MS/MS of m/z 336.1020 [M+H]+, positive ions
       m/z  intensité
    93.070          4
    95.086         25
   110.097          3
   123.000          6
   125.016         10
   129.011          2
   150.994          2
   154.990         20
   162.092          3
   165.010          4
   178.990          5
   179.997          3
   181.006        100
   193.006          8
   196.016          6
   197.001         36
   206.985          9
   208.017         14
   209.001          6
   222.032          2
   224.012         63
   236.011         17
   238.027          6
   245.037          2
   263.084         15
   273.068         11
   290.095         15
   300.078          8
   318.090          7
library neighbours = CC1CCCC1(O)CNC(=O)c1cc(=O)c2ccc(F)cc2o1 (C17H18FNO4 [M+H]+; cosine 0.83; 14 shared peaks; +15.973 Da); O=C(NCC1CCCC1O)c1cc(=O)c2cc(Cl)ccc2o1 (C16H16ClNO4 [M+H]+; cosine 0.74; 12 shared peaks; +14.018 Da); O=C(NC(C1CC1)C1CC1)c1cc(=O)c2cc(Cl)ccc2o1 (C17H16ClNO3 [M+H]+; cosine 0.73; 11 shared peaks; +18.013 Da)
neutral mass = 335.0924
formula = C17H18ClNO4
fragments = 224.012 C10H7ClNO3+; 181.006 C9H6ClO2+; 95.086 C7H11+
diagnostic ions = 125.016 = chlorobenzyl
rdbe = 9
groups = amide; alcohol; benzene ring; aryl chloride
smiles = O=C(NCC1(O)CCCCC1)c1cc(=O)c2cc(Cl)ccc2o1
instrument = Bruker timsTOF Pro 2
collision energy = 40 eV
ccs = 281.7
